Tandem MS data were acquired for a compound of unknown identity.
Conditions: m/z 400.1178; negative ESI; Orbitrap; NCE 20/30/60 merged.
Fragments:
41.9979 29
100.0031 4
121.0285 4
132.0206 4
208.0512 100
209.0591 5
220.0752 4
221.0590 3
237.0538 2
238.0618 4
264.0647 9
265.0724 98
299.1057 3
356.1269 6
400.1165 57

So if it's [M-H]-, the molecule itself is 400.1178 + 1.0073 = 401.1251 Da.
Considering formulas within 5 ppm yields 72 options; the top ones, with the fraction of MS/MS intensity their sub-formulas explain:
C18H20N5O4P -0.5 ppm, 98%
C22H21F2NO2S -2.6 ppm, 100%
C24H19NO5 -3.1 ppm, 100%
Coverage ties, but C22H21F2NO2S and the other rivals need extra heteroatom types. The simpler C24H19NO5 is right (-3.1 ppm; RDBE 16).
Explaining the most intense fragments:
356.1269 C23H18NO3-, loss of carbon dioxide (CO2)
265.0724 C16H11NO3-, loss of C8H7O2
264.0647 C16H10NO3-, loss of C8H8O2
238.0618 C15H10O3-, loss of C9H8NO2
220.0752 C15H10NO-, loss of C9H8O4
209.0591 C14H9O2-, loss of C10H9NO3
208.0512 C14H8O2-, loss of C10H10NO3
100.0031 C3H2NO3-, loss of C21H16O2
41.9979 CNO-, loss of C23H18O4; cyanate
Substructure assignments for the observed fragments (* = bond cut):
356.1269 *CNC(=O)c1c(-c2ccccc2)oc2ccc(OCc3ccccc3)cc12
238.0618 *Oc1ccc2oc(-c3ccccc3)c(C(*)=O)c2c1
209.0591 *Oc1ccc2oc(-c3ccccc3)c(*)c2c1
208.0512 *Oc1ccc2oc(-c3ccccc3)c(*)c2c1
Structure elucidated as O=C(O)CNC(=O)c1c(-c2ccccc2)oc2ccc(OCc3ccccc3)cc12; its formula is C24H19NO5.
Positional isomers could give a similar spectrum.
